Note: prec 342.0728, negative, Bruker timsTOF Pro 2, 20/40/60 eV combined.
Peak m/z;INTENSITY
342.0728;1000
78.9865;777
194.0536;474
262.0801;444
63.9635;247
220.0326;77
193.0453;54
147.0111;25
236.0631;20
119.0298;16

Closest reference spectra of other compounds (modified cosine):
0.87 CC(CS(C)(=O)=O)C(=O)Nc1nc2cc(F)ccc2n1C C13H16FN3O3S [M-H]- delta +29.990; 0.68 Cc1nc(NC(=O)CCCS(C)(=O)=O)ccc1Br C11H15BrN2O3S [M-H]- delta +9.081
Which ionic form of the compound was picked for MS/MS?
[M-H]-
Neutral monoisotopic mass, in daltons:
343.0802
Which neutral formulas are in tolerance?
C14H15F2N3O3S (-0.4 ppm), C10H18ClF4NO5 (-2.6 ppm), C15H22NO2PS2 (-8.4 ppm), C17H11F2N3O3 (+9.4 ppm); 91 CHNOPSFCl formulas within 10 ppm
Formula:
C14H15F2N3O3S
Write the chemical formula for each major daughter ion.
262.0801 C13H10F2N3O-; 220.0326 C10H4F2N3O-; 194.0536 C9H6F2N3-; 78.9865 CH3O2S-; 63.9635 O2S-
Rings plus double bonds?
8
List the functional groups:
amide, sulfone, benzene ring, pyrazole, aryl fluoride
Candidate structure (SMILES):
CS(=O)(=O)CCCC(=O)Nc1cc(-c2cccc(F)c2F)n[nH]1
